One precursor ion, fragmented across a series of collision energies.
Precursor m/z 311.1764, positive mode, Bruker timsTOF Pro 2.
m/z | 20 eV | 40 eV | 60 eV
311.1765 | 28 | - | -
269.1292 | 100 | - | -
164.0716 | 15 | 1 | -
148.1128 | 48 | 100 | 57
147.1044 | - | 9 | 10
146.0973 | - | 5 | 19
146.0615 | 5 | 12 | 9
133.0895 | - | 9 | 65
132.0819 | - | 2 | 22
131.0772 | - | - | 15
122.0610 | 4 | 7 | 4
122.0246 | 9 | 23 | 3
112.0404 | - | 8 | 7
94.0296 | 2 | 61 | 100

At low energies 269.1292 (C16H17N2O2+) dominates the spectrum; 94.0296 (C5H4NO+) does so at high energies.
ADDUCT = [M+H]+
FORMULA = C19H22N2O2
SMILES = Cc1cc2c(cc1C)N(C(=O)c1ncccc1OC(C)C)CC2
